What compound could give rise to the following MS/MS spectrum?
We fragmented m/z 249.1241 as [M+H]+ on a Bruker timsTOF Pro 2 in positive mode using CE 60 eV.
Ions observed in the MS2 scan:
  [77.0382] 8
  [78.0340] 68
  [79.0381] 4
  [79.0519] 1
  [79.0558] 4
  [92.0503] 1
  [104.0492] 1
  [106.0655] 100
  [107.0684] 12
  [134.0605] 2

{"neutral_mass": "248.1161", "precursor_ion": "C13H17N2O3+", "fragments": "106.0655 C7H8N+, 78.0340 C5H4N+, 77.0382 C6H5+", "formula": "C13H16N2O3", "smiles": "O=C(O)C1CCCN1C(=O)CCc1ccccn1"}
